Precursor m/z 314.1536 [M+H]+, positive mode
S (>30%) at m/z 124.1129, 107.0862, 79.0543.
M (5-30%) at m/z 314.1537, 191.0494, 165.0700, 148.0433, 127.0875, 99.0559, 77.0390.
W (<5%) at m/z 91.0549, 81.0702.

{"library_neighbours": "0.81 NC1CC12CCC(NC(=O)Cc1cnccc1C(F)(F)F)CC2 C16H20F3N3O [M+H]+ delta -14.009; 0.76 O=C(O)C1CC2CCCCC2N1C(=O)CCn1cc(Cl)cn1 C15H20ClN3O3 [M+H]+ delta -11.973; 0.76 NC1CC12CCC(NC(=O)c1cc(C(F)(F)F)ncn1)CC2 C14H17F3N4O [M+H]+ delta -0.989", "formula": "C14H23N3O3S", "fragments": "148.0433 C5H10NO2S+; 127.0875 C6H11N2O+; 124.1129 C8H14N+; 107.0862 C8H11+; 99.0559 C4H7N2O+; 91.0549 C7H7+; 79.0543 C6H7+; 77.0390 C6H5+", "groups": "sulfonamide; urea", "smiles": "O=C(NCCN1CCCS1(=O)=O)NC1C2C3CCC(C3)C12", "instrument": "Bruker timsTOF Pro 2", "collision_energy": "20/40/60 eV combined", "ccs": "171.4"}
